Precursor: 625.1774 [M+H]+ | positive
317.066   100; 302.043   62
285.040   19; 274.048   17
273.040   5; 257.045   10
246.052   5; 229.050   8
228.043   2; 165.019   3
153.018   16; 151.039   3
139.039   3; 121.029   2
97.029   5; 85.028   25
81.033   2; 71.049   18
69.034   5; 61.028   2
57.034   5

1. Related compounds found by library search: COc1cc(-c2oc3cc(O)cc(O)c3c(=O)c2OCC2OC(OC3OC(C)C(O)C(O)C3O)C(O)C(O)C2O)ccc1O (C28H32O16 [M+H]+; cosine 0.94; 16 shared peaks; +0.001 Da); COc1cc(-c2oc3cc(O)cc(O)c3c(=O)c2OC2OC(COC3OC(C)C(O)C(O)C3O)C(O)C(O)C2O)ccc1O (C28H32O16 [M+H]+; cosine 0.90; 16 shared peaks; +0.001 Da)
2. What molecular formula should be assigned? C28H32O16
3. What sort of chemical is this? Flavonoid glycosides
4. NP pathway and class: Shikimates and Phenylpropanoids / Flavonoids / Flavonols
5. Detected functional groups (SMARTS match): phenol, alcohol, methoxy, glycoside, benzene ring
6. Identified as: Isorhamnetin 3-neohesperidoside
7. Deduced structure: COc1cc(-c2oc3cc(O)cc(O)c3c(=O)c2OC2OC(CO)C(O)C(O)C2OC2OC(C)C(O)C(O)C2O)ccc1O
8. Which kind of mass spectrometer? Orbitrap ID-X
9. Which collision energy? NCE 60%
